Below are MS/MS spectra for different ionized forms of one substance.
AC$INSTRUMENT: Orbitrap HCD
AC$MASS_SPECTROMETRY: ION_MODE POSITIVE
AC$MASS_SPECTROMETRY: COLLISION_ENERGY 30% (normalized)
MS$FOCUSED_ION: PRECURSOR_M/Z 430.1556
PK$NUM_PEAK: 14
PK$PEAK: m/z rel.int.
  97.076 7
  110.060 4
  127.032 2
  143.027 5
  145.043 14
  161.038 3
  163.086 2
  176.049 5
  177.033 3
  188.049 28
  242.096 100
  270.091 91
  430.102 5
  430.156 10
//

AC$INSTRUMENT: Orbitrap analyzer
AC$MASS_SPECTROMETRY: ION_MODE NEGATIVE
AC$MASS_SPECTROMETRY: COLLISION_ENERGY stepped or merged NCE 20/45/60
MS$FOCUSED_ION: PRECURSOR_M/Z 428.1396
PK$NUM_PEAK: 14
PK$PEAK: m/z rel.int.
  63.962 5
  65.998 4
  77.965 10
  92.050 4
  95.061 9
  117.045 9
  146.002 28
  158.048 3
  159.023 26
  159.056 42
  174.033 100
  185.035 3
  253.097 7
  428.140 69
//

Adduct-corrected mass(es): 429.1483 from 430.1556 as [M+H]+; 429.1469 from 428.1396 as [M-H]-.
- Assigned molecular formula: C20H23N5O4S
- Label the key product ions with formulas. from the [M-H]- precursor, 95.061 C5H7N2-, 92.050 C6H6N-, 77.965 NO2S-, 65.998 C3NO-, 63.962 O2S-
- Best-matching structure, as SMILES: CCn1cnc(S(=O)(=O)N2CCC(C(=O)Nc3cccc(-c4ccno4)c3)CC2)c1
- Structure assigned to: 1-[(1-ETHYL-1H-IMIDAZOL-4-YL)SULFONYL]-N-[3-(1,2-OXAZOL-5-YL)PHENYL]PIPERIDINE-4-CARBOXAMIDE
